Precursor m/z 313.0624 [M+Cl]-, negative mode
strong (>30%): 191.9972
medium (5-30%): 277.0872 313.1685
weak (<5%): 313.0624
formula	C13H15ClN4O
fragments	277.0872 C13H14ClN4O-; 191.9972 C8H3ClN3O-
smiles	CN(CC1CC1)C(=O)Nc1ccc(Cl)c2cn[nH]c12
instrument	Orbitrap ID-X
collision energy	NCE 15%
